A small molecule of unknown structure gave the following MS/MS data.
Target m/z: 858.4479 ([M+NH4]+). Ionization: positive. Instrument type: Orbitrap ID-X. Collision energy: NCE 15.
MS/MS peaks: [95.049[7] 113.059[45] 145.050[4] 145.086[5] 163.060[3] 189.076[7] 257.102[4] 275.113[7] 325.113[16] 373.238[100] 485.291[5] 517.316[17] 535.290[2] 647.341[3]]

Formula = C42H64O17
Np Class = Terpenoids > Steroids > Cardenolides
Groups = lactone; ketone; alcohol; methoxy; glycoside
Smiles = COC1CC(OC2CCC3(C)C(CCC45CCC(C6=CC(=O)OC6)C(C)(CCC43)C5=O)C2)OC(C)C1OC1OC(COC2OC(CO)C(O)C(O)C2O)C(O)C(O)C1O
